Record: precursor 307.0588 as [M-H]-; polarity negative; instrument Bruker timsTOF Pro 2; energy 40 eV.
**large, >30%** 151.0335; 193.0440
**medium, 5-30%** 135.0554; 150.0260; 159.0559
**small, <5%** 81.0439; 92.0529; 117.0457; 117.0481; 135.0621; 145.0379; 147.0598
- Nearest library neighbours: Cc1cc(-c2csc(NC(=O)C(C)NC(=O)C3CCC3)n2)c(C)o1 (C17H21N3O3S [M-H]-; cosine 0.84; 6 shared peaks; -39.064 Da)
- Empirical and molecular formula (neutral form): C14H16N2O2S2
- Product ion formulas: 193.0440 C9H9N2OS-, 151.0335 C7H7N2S-, 150.0260 C7H6N2S-
- Resolved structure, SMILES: S(CC=C)CC(=O)Nc1nc(-c2cc(C)oc2C)cs1
